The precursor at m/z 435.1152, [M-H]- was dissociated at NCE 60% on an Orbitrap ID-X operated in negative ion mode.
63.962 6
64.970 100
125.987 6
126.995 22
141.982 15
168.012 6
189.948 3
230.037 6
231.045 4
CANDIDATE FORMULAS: C21H25ClN2O4S (+0.3 ppm), C27H17FN2O3 (+0.4 ppm), C14H24F3N2O8P (+0.5 ppm), C11H26ClN6O8P (-3.1 ppm); 132 CHNOPSFCl formulas within 5 ppm
FORMULA: C21H25ClN2O4S
SMILES: O=C(COc1ccc(S(=O)(=O)NCc2ccccc2)cc1Cl)N1CCCCCC1
